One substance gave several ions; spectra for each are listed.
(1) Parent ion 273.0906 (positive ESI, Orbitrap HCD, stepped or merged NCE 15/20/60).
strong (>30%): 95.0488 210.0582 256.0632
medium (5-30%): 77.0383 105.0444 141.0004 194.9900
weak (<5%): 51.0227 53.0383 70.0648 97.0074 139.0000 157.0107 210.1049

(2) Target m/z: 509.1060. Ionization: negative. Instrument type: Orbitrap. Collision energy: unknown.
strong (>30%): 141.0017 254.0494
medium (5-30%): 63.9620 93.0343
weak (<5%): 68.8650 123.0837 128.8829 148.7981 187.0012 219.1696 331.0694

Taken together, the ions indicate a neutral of 255.0568 from 273.0906 as [M+NH4]+, 255.0566 from 509.1060 as [2M-H]-.
{"formula": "C11H13NO4S", "fragments": "from the [M+NH4]+ precursor, 256.0632 C11H14NO4S+; 210.0582 C10H12NO2S+; 141.0004 C6H5O2S+; 77.0383 C6H5+; 53.0383 C4H5+", "class": "Organic acids and derivatives / Carboxylic acids and derivatives", "name": "(2R)-1-(benzenesulfonyl)pyrrolidine-2-carboxylic acid", "smiles": "O=C(O)C1CCCN1S(=O)(=O)c1ccccc1"}
